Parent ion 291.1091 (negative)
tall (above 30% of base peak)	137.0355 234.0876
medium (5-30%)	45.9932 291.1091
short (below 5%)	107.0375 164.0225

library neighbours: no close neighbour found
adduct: [M-H]-
neutral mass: 292.1172
formula: C13H16N4O4
fragments: 234.0876 C11H12N3O3-; 137.0355 C6H5N2O2-; 107.0375 C6H5NO-; 45.9932 NO2-
smiles: NCC(=O)N1CCCC1C(=O)Nc1ccc([N+](=O)[O-])cc1
instrument: Orbitrap ID-X, MSn scans merged into one pseudo-MS2
collision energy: NCE 20/30/40/60 merged
